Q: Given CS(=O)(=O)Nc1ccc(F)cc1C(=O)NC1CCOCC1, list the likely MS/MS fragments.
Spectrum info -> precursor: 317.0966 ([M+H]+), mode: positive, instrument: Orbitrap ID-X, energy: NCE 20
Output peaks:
67.0541 5% C5H7+
72.0808 3% C4H10N+
85.0647 23% C5H9O+
102.0912 55% C5H12NO+
137.0510 4% C7H6FN2+
154.0532 5%
166.9953 4%
185.0056 9%
216.0125 81% C8H7FNO3S+
220.1002 5%
233.0393 8% C8H10FN2O3S+
234.0232 13%
238.1111 100% C12H15FN2O2+
245.0390 18% C9H10FN2O3S+
317.0945 51%
